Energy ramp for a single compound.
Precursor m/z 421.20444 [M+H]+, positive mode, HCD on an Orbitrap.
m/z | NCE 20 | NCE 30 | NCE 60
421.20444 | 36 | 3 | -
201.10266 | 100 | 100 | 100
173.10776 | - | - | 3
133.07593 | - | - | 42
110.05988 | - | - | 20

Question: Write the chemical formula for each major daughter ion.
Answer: 201.10266 C12H13N2O+, 133.07593 C8H9N2+
Question: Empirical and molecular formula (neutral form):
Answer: C24H25FN4O2
Question: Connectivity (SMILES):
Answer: c1(C2CCN(CCc3c(C)nc4c(C)cccn4c3=O)CC2)noc2cc(F)ccc12
Question: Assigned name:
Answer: Ocaperidone
